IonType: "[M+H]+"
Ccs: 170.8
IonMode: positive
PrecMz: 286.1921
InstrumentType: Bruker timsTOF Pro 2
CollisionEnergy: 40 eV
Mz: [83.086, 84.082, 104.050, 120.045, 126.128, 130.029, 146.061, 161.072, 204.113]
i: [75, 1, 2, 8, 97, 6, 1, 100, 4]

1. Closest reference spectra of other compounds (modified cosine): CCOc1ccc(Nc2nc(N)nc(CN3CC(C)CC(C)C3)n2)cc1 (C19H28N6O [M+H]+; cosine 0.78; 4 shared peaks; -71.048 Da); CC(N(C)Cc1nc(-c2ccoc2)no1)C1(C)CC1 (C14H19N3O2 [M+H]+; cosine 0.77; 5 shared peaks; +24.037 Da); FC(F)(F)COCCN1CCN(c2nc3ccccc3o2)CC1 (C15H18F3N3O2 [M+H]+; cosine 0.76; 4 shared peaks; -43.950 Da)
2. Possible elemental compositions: C9H25ClFN7 (+1.5 ppm), C17H23N3O (+2.5 ppm), C11H25F2N3O3 (-5.5 ppm), C12H23F4N3 (+7.1 ppm), C10H20FN9 (+7.9 ppm); 11 CHNOPSFCl formulas within 10 ppm
3. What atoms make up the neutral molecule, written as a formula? C17H23N3O
4. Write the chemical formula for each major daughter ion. 161.072 C9H9N2O+; 126.128 C8H16N+; 83.086 C6H11+
5. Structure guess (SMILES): CC(C1CCC1)N(C)Cc1nc2ccccc2c(=O)n1C
6. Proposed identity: 2-{[(1-cyclobutylethyl)(methyl)amino]methyl}-3-methyl-3,4-dihydroquinazolin-4-one
